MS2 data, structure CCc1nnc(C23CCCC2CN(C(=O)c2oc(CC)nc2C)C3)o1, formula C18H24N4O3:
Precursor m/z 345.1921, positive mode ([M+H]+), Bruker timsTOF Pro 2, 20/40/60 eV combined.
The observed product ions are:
82.066 / 10 <C5H8N+>; 93.070 / 8 <C7H9+>; 97.040 / 6 <C4H5N2O+>; 99.056 / 4 <C4H7N2O+>; 110.061 / 20 <C6H8NO+>; 138.056 / 10 <C7H8NO2+>; 177.103 / 4 <C10H13N2O+>; 178.102 / 10; 191.119 / 9 <C11H15N2O+>; 206.130 / 11 <C11H16N3O+>; 234.125 / 100 <C12H16N3O2+>; 345.193 / 62 <C18H25N4O3+>
